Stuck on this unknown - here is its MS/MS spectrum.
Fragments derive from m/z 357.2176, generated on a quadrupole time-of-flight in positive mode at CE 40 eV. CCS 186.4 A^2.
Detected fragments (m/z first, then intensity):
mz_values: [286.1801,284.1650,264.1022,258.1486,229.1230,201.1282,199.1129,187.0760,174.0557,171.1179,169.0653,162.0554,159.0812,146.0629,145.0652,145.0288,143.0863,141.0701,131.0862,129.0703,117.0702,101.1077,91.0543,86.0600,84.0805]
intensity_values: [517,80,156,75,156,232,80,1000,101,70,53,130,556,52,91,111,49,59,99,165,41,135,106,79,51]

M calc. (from [M+H]+): 357.2176 - 1.0073 = 356.2103 Da
There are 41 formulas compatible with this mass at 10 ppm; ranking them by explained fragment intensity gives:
C21H28N2O3 +0.9 ppm, 95%
C14H28N8OS -1.0 ppm, 90%
C12H30FN6O3P +0.6 ppm, 65%
C16H29ClN6O +3.3 ppm, 63%
C17H24N8O +8.5 ppm, 63%
Preferred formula C21H28N2O3 -- +0.9 ppm, RDBE 9, strongest fragment support.
Observed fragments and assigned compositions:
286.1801 C18H24NO2+, loss of C3H5NO
264.1022 C17H14NO2+, loss of C4H15NO
229.1230 C15H17O2+, loss of C6H12N2O
201.1282 C14H17O+, loss of C7H12N2O2
187.0760 C12H11O2+, loss of C9H18N2O
159.0812 C11H11O+, loss of C10H18N2O2
129.0703 C10H9+, loss of C11H20N2O3
Substructures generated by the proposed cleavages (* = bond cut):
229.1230 *C(=O)C1CC12CCOc1ccc(C(C)C)cc12
201.1282 *C1CC12CCOc1ccc(C(C)C)cc12
187.0760 *C(=O)C1CC12CCOc1ccc(*)cc12
159.0812 *c1ccc2c(c1)C1(CCO2)CC1*
The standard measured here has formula C21H28N2O3 and structure c12cc(C(C)C)ccc1OCCC21CC1C(=O)N1CCCNC(=O)C1C.
